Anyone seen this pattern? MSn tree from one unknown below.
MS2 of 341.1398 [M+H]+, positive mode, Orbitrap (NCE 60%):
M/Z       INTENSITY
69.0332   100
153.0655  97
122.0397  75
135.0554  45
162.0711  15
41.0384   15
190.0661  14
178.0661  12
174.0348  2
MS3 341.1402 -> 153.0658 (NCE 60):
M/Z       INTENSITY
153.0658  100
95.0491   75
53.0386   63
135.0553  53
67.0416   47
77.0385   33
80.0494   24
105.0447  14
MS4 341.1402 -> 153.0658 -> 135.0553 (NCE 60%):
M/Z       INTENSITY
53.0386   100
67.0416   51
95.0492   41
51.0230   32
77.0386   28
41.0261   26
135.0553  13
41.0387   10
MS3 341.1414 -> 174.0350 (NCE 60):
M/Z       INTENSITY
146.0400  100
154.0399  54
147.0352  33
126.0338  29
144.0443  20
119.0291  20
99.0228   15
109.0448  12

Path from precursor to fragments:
C18H18FN4O2+ -(C8H13N3O)-> C10H5FNO+
Q: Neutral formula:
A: C18H17FN4O2
Q: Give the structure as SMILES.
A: O=C(NCCc1coc(-c2ccc(F)cc2)n1)c1n[nH]c2c1CCC2
